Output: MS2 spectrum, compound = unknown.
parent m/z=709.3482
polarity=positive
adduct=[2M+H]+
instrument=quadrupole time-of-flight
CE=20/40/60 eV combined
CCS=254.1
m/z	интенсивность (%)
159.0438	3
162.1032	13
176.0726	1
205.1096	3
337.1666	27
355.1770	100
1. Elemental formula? C19H22N4O3
2. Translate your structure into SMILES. Cc1cccc2cc(C(=O)NCC3CC(c4nncn4C)CC3O)oc12
